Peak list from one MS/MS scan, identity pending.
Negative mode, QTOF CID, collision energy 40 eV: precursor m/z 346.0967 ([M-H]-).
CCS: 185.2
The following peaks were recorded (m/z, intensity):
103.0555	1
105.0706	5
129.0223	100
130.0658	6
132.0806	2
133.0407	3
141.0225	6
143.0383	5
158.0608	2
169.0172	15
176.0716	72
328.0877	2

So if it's [M-H]-, the molecule itself is 346.0967 + 1.0073 = 347.1040 Da.
Elemental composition C17H18ClN3O3 (+0.9 ppm, RDBE 10), picked from 81 formulas within 10 ppm.
Assign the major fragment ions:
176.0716 C10H10NO2-, loss of C7H7ClN2O
169.0172 C7H6ClN2O-, loss of C10H11NO2
141.0225 C6H6ClN2-, loss of C11H11NO3
130.0658 C9H8N-, loss of C8H9ClN2O3
129.0223 C5H6ClN2-, loss of C12H11NO3
Hence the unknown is Cc1nn(CC(=O)N2Cc3ccccc3CC2C(=O)O)c(C)c1Cl, corresponding to C17H18ClN3O3.
